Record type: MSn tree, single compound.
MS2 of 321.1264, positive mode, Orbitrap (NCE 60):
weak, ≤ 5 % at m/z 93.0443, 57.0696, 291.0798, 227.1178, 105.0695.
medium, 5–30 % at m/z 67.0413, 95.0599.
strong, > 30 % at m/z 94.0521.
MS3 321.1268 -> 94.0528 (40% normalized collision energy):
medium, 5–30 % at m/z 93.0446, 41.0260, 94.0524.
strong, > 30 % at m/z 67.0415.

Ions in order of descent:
C16H21N2O3S+ -(C11H15O3S)-> C5H6N2+
- Which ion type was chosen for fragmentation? [M+H]+
- What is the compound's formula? C16H20N2O3S
- Putative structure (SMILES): COc1ccc(C(C)(C)C)cc1S(=O)(=O)Nc1cccnc1
- Which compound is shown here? 5-tert-butyl-2-methoxy-N-pyridin-3-ylbenzenesulfonamide
